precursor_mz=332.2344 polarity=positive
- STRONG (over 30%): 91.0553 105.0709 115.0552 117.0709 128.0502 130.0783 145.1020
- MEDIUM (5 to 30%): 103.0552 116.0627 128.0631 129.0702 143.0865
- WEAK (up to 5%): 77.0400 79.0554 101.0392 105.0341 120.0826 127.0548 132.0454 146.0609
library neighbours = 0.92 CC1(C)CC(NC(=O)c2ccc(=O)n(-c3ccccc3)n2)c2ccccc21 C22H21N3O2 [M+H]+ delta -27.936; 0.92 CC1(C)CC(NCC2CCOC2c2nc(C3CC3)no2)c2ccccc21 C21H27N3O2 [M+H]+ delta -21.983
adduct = [M+H]+
neutral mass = 331.2260
formula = C19H29N3O2
precursor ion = C19H30N3O2+
fragments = 145.1020 C11H13+; 117.0709 C9H9+; 91.0553 C7H7+
name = N-(butan-2-yl)-2-[(2-methyl-4-phenylpyrrolidine-1-carbonyl)amino]propanamide
smiles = CCC(C)NC(=O)C(C)NC(=O)N1CC(c2ccccc2)CC1C
instrument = Bruker timsTOF Pro 2
collision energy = 60 eV
